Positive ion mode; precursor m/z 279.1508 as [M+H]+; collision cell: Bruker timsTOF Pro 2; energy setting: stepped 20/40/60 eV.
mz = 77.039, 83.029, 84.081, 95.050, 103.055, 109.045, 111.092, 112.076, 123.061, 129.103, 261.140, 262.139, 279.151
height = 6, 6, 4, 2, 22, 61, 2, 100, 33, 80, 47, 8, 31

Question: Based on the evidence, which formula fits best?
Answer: C15H19FN2O2
Question: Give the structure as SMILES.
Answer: c1(F)ccc(CCC(=O)NCC2(C)CCC(=O)N2)cc1
Question: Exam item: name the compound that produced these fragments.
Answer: 3-(4-fluorophenyl)-N-[(2-methyl-5-oxopyrrolidin-2-yl)methyl]propanamide
